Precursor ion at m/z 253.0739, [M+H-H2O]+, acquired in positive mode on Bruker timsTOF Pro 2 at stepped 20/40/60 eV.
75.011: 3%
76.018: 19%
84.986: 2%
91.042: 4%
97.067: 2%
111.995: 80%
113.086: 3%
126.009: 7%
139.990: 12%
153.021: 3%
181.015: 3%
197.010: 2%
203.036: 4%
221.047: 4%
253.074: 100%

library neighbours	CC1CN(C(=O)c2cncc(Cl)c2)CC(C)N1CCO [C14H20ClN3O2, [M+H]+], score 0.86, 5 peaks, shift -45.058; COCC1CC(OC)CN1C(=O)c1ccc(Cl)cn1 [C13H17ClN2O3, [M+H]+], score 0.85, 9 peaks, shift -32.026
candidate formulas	C12H15ClN2O3 (+0.3 ppm), C7H12F2N4O5 (-1.4 ppm), C7H16Cl2N6O (+3.4 ppm), C18H10N2O (-7.9 ppm), C10H12ClFN6 (-8.9 ppm); 31 CHNOPSFCl formulas within 10 ppm
formula	C12H15ClN2O3
fragments	221.047 C11H10ClN2O+; 203.036 C11H8ClN2+; 139.990 C6H3ClNO+; 111.995 C5H3ClN+; 76.018 C5H2N+
groups	amide, alcohol, methoxy, pyridine, pyrrolidine, aryl chloride
smiles	COC1CC(CO)N(C(=O)c2ccc(Cl)cn2)C1
name	[(2S,4S)-1-(5-chloropyridine-2-carbonyl)-4-methoxypyrrolidin-2-yl]methanol
